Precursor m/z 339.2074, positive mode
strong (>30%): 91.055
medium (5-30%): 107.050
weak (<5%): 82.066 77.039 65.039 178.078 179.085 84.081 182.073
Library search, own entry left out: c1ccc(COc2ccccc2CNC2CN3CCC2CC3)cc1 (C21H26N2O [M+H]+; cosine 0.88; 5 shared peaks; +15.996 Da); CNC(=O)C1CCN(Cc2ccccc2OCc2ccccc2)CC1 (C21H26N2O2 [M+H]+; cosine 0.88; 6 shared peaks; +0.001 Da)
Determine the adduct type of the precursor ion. [M+H]+
Candidate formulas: C14H26N8S (0.0 ppm), C21H26N2O2 (+2.1 ppm), C20H31ClO2 (-3.4 ppm); 31 CHNOPSFCl formulas within 10 ppm
Which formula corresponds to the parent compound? C21H26N2O2
Which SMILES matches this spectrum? c1ccc(O)cc1CC(=O)N(C)CC1CCN(Cc2ccccc2)C1
Instrument: Bruker timsTOF Pro 2
Collision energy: 60 eV
CCS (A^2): 180.9
